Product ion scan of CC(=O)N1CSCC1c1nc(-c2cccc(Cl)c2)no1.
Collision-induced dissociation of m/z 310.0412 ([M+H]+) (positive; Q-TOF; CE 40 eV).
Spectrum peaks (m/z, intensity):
high: 88.0219. mid: 111.0009, 153.0225. low: 165.0221, 181.0160.
CCS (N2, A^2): 167.2
